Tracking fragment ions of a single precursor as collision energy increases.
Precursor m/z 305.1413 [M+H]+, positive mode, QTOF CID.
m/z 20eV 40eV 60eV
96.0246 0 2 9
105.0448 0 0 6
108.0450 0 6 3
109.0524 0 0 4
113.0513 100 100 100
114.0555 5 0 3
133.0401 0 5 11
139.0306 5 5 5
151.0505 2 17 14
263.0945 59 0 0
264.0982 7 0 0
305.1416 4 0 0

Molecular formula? C15H17FN4O2
Tentative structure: CC(C)Oc1ccc(CNC(=O)Nc2ccncc2F)cn1
